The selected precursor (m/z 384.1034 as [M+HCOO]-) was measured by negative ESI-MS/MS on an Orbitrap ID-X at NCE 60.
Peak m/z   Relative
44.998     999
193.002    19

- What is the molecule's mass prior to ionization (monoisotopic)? 339.1053
- From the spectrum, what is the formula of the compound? C15H18FN3O3S
- Structure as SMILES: c1c(S(=O)(=O)N2CC(Cn3ccnc3)C2)ccc(OCC)c1F
- Exam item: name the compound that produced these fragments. 1-{[1-(4-ethoxy-3-fluorobenzenesulfonyl)azetidin-3-yl]methyl}-1H-imidazole
